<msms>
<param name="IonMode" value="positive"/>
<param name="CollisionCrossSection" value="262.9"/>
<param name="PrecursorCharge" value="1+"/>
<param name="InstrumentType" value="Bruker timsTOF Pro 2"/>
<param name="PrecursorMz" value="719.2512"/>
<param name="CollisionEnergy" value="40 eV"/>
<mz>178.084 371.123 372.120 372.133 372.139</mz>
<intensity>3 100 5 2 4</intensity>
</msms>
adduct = [2M+Na]+
formula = C17H20N2O6
precursor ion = C34H40N4NaO12+
name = 3-[N-(oxan-4-yl)-1-(3-oxo-3,4-dihydro-2H-1,4-benzoxazin-7-yl)formamido]propanoic acid
smiles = O=C(O)CCN(C(=O)c1ccc2c(c1)OCC(=O)N2)C1CCOCC1
